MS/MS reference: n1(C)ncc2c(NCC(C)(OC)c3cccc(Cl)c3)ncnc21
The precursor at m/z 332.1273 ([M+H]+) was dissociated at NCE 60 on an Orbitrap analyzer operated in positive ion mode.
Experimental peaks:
strong (>30%): 115.0543 [C9H7+] 116.0621 [C9H8+] 150.0776 [C6H8N5+]
medium (5-30%): 125.0153 [C7H6Cl+] 133.0510 [C6H5N4+] 133.0648 [C9H9O+] 143.0606 149.0824 151.0311 [C9H8Cl+] 174.0778 [C8H8N5+] 259.0746
weak (<5%): 44.0496 108.0557 120.0557 149.0155 [C9H6Cl+] 162.0776 [C7H8N5+] 168.0577 [C9H11ClN+] 223.0982 224.1059 300.1014 [C15H15ClN5+]
